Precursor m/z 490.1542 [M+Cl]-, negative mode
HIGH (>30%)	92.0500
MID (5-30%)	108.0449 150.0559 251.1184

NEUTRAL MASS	455.1845
CANDIDATE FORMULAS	C19H32ClF6NS (0.0 ppm), C27H25N3O4 (+0.6 ppm), C17H31F5NO5P (-2.6 ppm); 99 CHNOPSFCl formulas within 5 ppm
FORMULA	C27H25N3O4
FRAGMENTS	251.1184 C16H15N2O-, 150.0559 C8H8NO2-, 108.0449 C6H6NO-, 92.0500 C6H6N-
SMILES	CC(=O)N1CC(C(=O)N2c3ccccc3CCC2C(=O)Nc2ccccc2)Oc2ccccc21
INSTRUMENT	Orbitrap ID-X
COLLISION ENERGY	60% (normalized)
